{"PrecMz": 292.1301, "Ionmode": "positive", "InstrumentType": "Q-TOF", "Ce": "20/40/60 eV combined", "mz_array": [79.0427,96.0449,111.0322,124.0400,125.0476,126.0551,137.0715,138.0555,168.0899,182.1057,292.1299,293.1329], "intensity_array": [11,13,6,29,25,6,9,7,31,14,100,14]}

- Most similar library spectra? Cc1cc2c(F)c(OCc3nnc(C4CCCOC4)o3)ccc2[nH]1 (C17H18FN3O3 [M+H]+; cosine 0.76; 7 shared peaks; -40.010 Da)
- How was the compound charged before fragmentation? [M+H]+
- Monoisotopic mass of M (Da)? 291.1219
- Give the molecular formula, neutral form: C14H17N3O4
- Formula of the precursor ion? C14H18N3O4+
- Annotate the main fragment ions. 168.0899 C8H12N2O2+; 125.0476 C6H7NO2+; 124.0400 C6H6NO2+
- What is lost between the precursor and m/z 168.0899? C6H6NO2
- Any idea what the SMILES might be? COc1ncccc1OCc1nnc(C2CCCOC2)o1
